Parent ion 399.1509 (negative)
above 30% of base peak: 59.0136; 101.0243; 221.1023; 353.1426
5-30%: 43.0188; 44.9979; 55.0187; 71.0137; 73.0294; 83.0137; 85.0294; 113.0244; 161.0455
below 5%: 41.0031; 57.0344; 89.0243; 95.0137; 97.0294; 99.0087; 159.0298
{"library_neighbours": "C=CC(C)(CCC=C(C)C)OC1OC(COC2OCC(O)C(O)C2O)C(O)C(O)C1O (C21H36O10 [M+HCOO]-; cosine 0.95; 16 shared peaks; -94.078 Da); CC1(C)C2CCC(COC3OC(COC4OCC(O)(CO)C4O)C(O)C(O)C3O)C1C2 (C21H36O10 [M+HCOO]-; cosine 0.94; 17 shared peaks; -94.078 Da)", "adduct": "[M+HCOO]-", "neutral_mass": "354.1526", "formula": "C14H26O10", "fragments": "221.1023 C9H17O6-; 101.0243 C4H5O3-; 59.0136 C2H3O2-", "rdbe": "2", "class": "Organic oxygen compounds > Organooxygen compounds > Carbohydrates and carbohydrate conjugates", "smiles": "CCCOC1OC(CO)C(O)C(O)C1OC1OCC(O)C(O)C1O", "instrument": "Orbitrap ID-X, MSn scans merged into one pseudo-MS2", "collision_energy": "stepped or merged NCE 15/20/40/60"}
